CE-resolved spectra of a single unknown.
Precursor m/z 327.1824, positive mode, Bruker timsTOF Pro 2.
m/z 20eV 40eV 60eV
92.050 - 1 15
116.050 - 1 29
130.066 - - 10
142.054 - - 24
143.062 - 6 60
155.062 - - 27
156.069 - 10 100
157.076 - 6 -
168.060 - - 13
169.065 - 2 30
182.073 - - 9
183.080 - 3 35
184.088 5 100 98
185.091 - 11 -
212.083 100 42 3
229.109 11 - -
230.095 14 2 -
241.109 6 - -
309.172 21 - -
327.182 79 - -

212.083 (C12H10N3O+) rules the low-energy spectrum, and 156.069 (C10H8N2+) rules the high-energy one.
Q: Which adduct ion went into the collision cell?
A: [M+H]+
Q: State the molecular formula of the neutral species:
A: C18H22N4O2
Q: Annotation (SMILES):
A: Cc1ccc(Nc2cccc(C(=O)NCC(O)C3CCC3)c2)nn1
